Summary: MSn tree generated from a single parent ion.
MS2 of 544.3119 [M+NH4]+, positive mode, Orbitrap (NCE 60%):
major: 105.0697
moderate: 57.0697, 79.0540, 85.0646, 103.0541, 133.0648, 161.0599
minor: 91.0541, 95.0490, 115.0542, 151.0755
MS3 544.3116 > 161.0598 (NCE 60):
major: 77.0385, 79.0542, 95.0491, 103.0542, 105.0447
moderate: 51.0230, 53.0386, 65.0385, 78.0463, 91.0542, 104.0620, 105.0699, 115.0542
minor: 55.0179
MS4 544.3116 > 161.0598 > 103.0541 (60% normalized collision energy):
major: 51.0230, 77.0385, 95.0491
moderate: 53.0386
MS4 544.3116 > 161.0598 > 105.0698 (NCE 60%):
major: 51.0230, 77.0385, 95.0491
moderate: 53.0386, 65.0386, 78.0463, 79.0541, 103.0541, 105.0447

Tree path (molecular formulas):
C27H46NO10+ -(C17H37NO8)-> C10H9O2+ -(C2H2O2)-> C8H7+
C27H46NO10+ -(C17H37NO8)-> C10H9O2+ -(C2O2)-> C8H9+
- Neutral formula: C27H42O10
- Class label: Carboxylic acids and derivatives / Tetracarboxylic acids and derivatives
- Molecular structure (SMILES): CC(=O)OC1CC2C(COC(=O)CC(C)C)=COC(OC(=O)CC(C)C)C2C1(O)COC(=O)CC(C)C
